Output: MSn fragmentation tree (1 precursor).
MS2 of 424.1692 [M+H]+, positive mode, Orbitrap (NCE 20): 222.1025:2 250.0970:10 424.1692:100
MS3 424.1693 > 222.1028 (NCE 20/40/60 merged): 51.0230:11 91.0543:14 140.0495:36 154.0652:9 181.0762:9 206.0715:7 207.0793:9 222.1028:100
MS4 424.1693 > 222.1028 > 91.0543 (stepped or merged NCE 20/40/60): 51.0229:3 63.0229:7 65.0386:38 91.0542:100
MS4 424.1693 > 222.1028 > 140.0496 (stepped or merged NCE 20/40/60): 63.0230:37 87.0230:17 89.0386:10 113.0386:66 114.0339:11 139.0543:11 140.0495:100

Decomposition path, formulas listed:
C21H20F2N7O+ -(C7H8F2N4O)-> C14H12N3+
Formula: C21H19F2N7O
Smiles: Cc1nn(C)c2nc(-c3ccccc3)cc(C(=O)N3CCn4c(nnc4C(F)F)C3)c12
